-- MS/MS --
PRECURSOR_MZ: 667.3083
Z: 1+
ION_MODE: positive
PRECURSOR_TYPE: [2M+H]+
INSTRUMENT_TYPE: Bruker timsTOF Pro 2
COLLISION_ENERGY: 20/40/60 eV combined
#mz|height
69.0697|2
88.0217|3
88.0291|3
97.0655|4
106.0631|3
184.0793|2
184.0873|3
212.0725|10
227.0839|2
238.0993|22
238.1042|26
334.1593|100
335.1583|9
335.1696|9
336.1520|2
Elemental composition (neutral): C17H23N3O2S
Give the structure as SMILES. C1(C(=O)NCc2ccc(C)nc2)CSCN1C(=O)C1CCCC1
So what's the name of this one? 3-cyclopentanecarbonyl-N-[(6-methylpyridin-3-yl)methyl]-1,3-thiazolidine-4-carboxamide
